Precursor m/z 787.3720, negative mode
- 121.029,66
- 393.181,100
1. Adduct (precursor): [2M-H]-
2. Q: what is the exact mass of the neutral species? 394.1893
3. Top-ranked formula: C23H26N2O4
4. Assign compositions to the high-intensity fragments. 393.181 C23H25N2O4-; 121.029 C7H5O2-
5. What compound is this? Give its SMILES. O=C(C1CC(=O)N(c2c(C)cc(C)cc2C)C1)N1CCOc2cc(O)ccc2C1
6. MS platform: Bruker timsTOF Pro 2
7. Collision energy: stepped 20/40/60 eV
8. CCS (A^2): 279.0
